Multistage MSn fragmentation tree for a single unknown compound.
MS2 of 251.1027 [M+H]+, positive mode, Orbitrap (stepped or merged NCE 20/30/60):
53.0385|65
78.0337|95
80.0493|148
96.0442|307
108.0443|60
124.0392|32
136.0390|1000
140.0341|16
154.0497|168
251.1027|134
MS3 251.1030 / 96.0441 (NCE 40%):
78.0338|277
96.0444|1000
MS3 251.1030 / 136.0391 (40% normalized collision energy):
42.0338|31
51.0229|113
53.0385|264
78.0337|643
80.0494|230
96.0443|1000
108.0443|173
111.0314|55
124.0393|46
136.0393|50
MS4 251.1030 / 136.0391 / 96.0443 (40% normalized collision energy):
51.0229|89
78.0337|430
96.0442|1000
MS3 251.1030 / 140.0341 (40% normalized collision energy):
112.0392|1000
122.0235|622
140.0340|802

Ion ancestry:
C12H15N2O4+, minus C7H9NO3 gives C5H6NO+
C12H15N2O4+, minus C5H9NO2 gives C7H6NO2+, minus C2O gives C5H6NO+
C12H15N2O4+, minus C6H9NO gives C6H6NO3+
Question: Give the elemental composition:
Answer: C12H14N2O4
Question: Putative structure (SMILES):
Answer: COc1ncccc1C(=O)N1CCC(C(=O)O)C1
